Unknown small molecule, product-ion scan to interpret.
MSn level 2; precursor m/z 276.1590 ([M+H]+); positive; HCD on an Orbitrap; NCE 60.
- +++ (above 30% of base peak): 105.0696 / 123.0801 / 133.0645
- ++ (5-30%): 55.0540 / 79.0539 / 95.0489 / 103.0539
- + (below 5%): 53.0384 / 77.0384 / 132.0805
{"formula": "C16H21NO3", "smiles": "Cc1ccc(C(=O)N(CCC(=O)O)CC2CC2)cc1C"}
